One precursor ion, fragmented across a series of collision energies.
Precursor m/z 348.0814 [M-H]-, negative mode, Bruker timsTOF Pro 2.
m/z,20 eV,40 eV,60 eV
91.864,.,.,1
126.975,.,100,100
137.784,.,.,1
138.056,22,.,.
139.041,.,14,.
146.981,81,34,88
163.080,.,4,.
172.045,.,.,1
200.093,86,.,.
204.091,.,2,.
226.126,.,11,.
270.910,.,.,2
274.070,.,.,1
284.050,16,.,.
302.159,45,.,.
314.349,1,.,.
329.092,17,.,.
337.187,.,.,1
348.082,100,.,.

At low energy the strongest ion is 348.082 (C15H17ClF2NO4-), but at high energy 126.975 (C6HClF-) outgrows it.
1. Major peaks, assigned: 284.050 C13H12ClFNO3-, 200.093 C9H14NO4-, 146.981 C6H2ClF2-, 139.041 C7H7O3-, 138.056 C7H8NO2-, 126.975 C6HClF-
2. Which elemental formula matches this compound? C15H18ClF2NO4
3. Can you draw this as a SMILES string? c1(Cl)cc(F)c(C(=O)NCC2(OCCO)CCOCC2)cc1F
